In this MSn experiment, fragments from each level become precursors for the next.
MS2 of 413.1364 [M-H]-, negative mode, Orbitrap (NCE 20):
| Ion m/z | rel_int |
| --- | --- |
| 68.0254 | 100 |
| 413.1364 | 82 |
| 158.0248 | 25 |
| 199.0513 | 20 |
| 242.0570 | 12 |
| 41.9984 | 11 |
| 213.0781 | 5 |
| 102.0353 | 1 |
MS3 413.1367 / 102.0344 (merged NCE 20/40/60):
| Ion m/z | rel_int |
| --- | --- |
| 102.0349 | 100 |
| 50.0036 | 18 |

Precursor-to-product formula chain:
C22H17N6O3-, minus C15H13N5O3 gives C7H4N-
Formula: C22H18N6O3
Smiles: Cc1noc2nc(-c3ccco3)cc(C(=O)NCc3ccccc3Cn3cncn3)c12
